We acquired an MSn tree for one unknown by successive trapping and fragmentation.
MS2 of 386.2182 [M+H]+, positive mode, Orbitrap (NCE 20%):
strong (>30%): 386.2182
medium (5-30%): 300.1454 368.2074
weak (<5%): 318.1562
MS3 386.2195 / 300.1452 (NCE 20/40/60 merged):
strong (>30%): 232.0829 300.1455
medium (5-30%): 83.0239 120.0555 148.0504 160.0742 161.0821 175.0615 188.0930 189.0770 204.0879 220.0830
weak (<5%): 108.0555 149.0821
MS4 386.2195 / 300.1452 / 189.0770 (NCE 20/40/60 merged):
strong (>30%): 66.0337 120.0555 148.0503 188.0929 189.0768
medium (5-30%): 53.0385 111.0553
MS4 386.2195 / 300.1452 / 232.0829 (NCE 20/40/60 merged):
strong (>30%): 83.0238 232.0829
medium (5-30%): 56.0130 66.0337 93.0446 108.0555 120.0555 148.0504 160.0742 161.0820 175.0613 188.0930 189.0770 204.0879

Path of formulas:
C20H28N5O3+, minus C5H10O gives C15H18N5O2+, minus C5H8 gives C10H10N5O2+
1. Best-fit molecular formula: C20H27N5O3
2. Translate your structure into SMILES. Cc1cn2c3c(=O)n(CC(=O)C(C)(C)C)c(=O)n(C)c3nc2n1C1CCCC1
